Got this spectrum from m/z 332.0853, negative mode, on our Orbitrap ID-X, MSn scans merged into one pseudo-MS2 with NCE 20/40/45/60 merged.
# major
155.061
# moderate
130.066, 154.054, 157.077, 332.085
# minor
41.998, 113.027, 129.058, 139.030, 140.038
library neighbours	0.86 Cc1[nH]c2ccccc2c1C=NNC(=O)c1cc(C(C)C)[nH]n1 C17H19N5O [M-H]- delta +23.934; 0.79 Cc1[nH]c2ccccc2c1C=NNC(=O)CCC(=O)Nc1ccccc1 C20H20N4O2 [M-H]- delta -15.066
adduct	[M-H]-
candidate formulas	C9H21FN3O5PS (+0.7 ppm), C10H23NO7S2 (+2.9 ppm), C19H15N3OS (-3.0 ppm), C11H22ClF2N3S2 (+4.2 ppm); 40 CHNOPSFCl formulas within 5 ppm
formula	C19H15N3OS
diagnostic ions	41.998 = cyanate
groups	amide, benzene ring, indole, thiophene
smiles	Cc1[nH]c2ccccc2c1C=NNC(=O)c1csc2ccccc12
